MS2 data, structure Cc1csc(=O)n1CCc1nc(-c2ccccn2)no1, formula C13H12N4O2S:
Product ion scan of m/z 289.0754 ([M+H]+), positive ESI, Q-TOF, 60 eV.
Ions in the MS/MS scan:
78.034;1000 = C5H4N+
116.016;59 = C4H6NOS+
120.056;813 = C6H6N3+
121.040;239
174.067;43 = C9H8N3O+
Ion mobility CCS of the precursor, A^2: 155.2
